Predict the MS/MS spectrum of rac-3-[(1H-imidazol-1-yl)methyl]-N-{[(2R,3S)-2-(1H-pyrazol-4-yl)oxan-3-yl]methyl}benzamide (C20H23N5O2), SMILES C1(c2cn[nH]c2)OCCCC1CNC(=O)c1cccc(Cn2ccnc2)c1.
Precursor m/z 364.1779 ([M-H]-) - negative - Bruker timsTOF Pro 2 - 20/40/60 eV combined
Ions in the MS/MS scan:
<MZ>364.1778 200.0831 163.0880 151.0881 133.0771 121.0772 106.0545</MZ>
<intensity>44 21 5 100 4 2 23</intensity>
<assignment>"C20H22N5O2-" "C11H10N3O-" "C9H11N2O-" "C8H11N2O-" "C8H9N2-" "C7H9N2-" "C6H6N2-"</assignment>
